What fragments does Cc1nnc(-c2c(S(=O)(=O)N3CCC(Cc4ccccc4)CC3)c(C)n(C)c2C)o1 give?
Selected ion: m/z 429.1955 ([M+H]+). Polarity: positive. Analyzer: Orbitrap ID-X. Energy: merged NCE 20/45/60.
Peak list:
ProductMz,height %,ion
56.049,9.0,C3H6N+
149.071,37.8,
174.128,12.8,C12H16N+
183.035,10.1,
190.097,18.8,C10H12N3O+
206.092,39.9,
254.059,48.3,C10H12N3O3S+
429.195,100.0,C22H29N4O3S+
